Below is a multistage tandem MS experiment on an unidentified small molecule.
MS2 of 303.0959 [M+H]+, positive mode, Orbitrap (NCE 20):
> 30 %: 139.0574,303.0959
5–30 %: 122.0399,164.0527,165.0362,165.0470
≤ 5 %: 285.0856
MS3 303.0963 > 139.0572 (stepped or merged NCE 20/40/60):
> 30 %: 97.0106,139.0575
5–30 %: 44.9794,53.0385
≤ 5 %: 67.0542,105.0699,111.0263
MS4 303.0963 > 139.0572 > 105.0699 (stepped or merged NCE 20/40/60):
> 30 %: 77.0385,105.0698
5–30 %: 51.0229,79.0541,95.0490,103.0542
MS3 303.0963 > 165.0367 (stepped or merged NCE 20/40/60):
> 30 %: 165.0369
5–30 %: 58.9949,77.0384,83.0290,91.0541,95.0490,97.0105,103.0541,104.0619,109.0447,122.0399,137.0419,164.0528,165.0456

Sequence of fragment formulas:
C16H16FN2OS+ -(C8H5FN2O)-> C8H11S+ -(H2S)-> C8H9+
C16H16FN2OS+ -(C7H7FN2)-> C9H9OS+
Question: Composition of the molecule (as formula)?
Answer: C16H15FN2OS
Question: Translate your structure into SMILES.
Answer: O=C(NN=Cc1cccc(F)c1)c1csc2c1CCCC2
